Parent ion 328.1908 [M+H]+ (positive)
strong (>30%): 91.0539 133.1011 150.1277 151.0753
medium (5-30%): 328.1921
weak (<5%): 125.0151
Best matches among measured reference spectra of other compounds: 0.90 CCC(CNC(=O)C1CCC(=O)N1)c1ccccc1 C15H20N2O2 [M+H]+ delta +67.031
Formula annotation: C20H25NO3
What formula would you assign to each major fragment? 151.0753 C9H11O2+, 150.1277 C10H16N+, 133.1011 C10H13+, 91.0539 C7H7+
Substructure-indicative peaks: 91.0539 = benzyl/tropylium
Resolved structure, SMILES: COc1ccc(CC(=O)NCCCCc2ccccc2)cc1OC
Instrument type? Orbitrap ID-X
Which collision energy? 30% (normalized)
